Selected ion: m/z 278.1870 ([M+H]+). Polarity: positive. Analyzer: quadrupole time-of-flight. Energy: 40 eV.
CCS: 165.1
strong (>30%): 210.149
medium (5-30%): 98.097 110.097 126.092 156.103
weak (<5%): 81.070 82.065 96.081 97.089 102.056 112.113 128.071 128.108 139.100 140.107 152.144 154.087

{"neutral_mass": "277.1790", "formula": "C15H23N3O2", "groups": "amide, piperidine, pyrazole", "smiles": "n1(CC2CCCCN2C(=O)COCCC=C)cccn1", "name": "2-(but-3-en-1-yloxy)-1-{2-[(1H-pyrazol-1-yl)methyl]piperidin-1-yl}ethan-1-one"}
